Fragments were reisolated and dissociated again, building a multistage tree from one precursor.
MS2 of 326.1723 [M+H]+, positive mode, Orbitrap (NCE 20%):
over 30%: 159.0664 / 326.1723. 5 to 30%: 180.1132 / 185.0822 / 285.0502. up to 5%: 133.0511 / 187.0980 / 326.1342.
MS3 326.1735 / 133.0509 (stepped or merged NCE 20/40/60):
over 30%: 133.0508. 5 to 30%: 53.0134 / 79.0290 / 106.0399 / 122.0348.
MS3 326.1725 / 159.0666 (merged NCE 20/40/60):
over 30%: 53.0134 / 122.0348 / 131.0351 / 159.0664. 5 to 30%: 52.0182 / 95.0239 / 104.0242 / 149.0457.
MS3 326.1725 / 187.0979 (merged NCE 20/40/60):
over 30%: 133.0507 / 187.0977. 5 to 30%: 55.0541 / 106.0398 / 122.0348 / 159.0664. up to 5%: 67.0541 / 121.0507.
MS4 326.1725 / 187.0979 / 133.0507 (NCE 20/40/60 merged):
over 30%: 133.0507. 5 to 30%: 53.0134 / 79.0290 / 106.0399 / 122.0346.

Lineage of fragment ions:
C16H20N7O+, minus C10H15N3O gives C6H5N4+
C16H20N7O+, minus C8H13N3O gives C8H7N4+
C16H20N7O+, minus C6H9N3O gives C10H11N4+, minus C4H6 gives C6H5N4+
Question: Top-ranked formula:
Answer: C16H19N7O
Question: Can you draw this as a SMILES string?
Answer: Cn1nc(C2CCN(c3nccc(C#N)n3)CC2)n(C2CC2)c1=O
Question: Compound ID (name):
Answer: 2-[4-(4-cyclopropyl-1-methyl-5-oxo-4,5-dihydro-1H-1,2,4-triazol-3-yl)piperidin-1-yl]pyrimidine-4-carbonitrile
